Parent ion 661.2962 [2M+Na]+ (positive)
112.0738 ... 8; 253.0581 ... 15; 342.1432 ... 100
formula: C16H21N3O4
smiles: CCOC(=O)c1[nH]c2ccccc2c1NC(=O)N(CC)CCO
instrument: Bruker timsTOF Pro 2
collision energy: 40 eV
ccs: 242.2
